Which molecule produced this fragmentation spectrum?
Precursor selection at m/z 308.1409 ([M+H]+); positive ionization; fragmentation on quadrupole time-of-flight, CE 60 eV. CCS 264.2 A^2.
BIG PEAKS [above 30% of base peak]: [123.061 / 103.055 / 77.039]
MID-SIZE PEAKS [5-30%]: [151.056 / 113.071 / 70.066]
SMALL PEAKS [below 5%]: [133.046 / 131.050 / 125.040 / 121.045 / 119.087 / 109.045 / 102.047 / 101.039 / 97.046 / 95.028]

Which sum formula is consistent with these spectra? C15H18FN3O3
Compound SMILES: C1CCN(C(N)=O)C1C(=O)NC1CCOc2c(F)cccc21
